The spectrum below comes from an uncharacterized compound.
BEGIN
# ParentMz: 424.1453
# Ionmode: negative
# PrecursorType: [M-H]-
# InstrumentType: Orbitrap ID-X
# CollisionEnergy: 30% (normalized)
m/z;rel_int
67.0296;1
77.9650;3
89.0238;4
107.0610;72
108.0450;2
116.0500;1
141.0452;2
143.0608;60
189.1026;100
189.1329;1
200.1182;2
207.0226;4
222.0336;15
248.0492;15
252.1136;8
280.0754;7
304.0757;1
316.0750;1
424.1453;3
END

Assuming [M-H]-, subtracting the adduct gives 424.1453 + 1.0073 = 425.1526 Da for the neutral.
Considering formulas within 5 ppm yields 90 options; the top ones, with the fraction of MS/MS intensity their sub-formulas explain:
C12H25FN9O3PS +0.7 ppm, 100%
C21H23N5O3S +1.0 ppm, 100%
C13H24F5N5O3S +1.4 ppm, 100%
C18H24FN5O4S -1.7 ppm, 100%
Parsimony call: C21H23N5O3S (+1.0 ppm, RDBE 13) beats C13H24F5N5O3S, which covers the fragments equally but needs more heteroatom kinds.
So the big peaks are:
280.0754 C12H14N3O3S-, loss of C9H8N2
248.0492 C11H10N3O2S-, loss of C10H12N2O
222.0336 C9H8N3O2S-, loss of C12H14N2O
207.0226 C9H7N2O2S-, loss of C12H15N3O
189.1026 C11H13N2O-, loss of C10H9N3O2S
107.0610 C6H7N2-, loss of C15H15N3O3S
Possible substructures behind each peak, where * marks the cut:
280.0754 *S(=O)(=O)N1CCCC(C(=O)Nc2ccc(C)cn2)C1
222.0336 *N(*)S(=O)(=O)c1cnn(-c2ccccc2)c1
207.0226 *S(=O)(=O)c1cnn(-c2ccccc2)c1
107.0610 *Nc1ccc(C)cn1
Solution: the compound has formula C21H23N5O3S and SMILES Cc1ccc(NC(=O)C2CCCN(S(=O)(=O)c3cnn(-c4ccccc4)c3)C2)nc1.
Stereochemistry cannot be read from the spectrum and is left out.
